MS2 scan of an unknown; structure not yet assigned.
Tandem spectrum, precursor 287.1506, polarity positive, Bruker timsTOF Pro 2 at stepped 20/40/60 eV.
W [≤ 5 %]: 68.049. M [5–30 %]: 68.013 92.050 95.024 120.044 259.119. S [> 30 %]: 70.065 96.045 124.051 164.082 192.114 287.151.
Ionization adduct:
[M+H]+
Best-fit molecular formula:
C15H18N4O2
Annotated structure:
CCOc1cc(N2CCC(Oc3ccncc3)C2)ncn1
